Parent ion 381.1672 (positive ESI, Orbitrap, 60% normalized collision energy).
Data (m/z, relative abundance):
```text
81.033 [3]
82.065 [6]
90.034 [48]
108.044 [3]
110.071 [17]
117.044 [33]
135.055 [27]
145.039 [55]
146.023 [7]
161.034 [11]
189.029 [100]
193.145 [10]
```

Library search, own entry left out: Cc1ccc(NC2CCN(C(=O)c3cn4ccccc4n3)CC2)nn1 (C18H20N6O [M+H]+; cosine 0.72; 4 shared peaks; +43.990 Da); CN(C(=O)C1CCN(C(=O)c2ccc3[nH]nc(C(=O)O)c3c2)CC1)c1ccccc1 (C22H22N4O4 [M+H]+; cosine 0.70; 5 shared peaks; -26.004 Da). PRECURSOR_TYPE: [M+H]+. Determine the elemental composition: C19H20N6O3. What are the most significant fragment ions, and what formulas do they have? 189.029 C9H5N2O3+, 145.039 C8H5N2O+, 135.055 C7H7N2O+, 117.044 C7H5N2+, 90.034 C6H4N+. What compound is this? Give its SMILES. O=C(c1cccc(-c2noc(=O)[nH]2)c1)N1CCC(c2nnc3n2CCC3)CC1.
